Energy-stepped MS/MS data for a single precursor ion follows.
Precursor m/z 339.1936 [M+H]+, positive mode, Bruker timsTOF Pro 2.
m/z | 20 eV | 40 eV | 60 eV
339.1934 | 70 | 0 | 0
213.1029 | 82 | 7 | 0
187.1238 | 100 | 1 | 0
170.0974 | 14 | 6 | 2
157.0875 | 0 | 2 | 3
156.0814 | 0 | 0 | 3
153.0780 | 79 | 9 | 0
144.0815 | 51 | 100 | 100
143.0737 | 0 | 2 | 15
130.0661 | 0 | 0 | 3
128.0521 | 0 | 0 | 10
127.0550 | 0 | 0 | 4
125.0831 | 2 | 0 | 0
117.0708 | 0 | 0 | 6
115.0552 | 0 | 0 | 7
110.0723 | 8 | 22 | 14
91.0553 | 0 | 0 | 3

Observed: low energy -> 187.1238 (C12H15N2+) base peak; high energy -> 144.0815 (C10H10N+) base peak.
Major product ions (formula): 213.1029 C13H13N2O+; 187.1238 C12H15N2+; 170.0974 C12H12N+; 153.0780 C6H9N4O+; 144.0815 C10H10N+; 143.0737 C10H9N+; 110.0723 C5H8N3+. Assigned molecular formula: C18H22N6O. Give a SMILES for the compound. CCc1nc(CNC(=O)N2CCCn3c(cc4ccccc43)C2)n[nH]1.
